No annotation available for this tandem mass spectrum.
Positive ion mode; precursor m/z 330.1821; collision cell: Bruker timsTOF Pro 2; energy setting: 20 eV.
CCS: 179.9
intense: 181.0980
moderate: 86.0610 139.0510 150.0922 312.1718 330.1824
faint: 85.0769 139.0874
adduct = [M+H]+
neutral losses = H2O (water) to 312.1718
formula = C18H23N3O3
smiles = CCCc1noc(CCCC(=O)N2CCCc3cccc(O)c32)n1
